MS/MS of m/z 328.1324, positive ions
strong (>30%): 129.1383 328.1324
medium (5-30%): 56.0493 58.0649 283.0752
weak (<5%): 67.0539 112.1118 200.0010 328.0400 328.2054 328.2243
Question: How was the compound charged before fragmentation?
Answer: [M+H]+
Question: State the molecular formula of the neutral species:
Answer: C14H21N3O4S
Question: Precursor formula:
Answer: C14H22N3O4S+
Question: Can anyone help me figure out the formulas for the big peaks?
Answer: 283.0752 C12H15N2O4S+, 58.0649 C3H8N+, 56.0493 C3H6N+
Question: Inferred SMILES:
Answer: COc1ccc(S(N)(=O)=O)cc1C(=O)NC1CCN(C)CC1
Question: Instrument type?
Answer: Orbitrap ID-X
Question: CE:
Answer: stepped or merged NCE 20/45/60
